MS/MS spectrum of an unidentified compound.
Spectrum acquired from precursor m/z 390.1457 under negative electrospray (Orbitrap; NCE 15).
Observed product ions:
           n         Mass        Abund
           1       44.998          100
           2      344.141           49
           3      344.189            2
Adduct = [M+HCOO]-
Neutral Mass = 345.1477
Precursor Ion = C22H20N3O4-
Fragments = 344.141 C21H18N3O2-
Neutral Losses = CH2O2 (formic acid from the adduct) to 344.141
Formula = C21H19N3O2
Rdbe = 14
Groups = amide, benzene ring, pyridine
Smiles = Cc1ccnc2ccc(C(=O)N3Cc4ccccc4CC3C(N)=O)cc12
